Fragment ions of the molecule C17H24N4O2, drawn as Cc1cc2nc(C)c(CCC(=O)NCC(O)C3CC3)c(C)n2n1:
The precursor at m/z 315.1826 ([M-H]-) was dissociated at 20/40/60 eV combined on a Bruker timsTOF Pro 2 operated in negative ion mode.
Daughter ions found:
	(188.1201, 1.000)
	(315.1840, 0.998)
	(160.0874, 0.215)
	(172.0884, 0.064)
	(214.0967, 0.045)
	(313.1714, 0.039)
	(212.0812, 0.021)
Ion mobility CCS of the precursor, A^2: 184.0
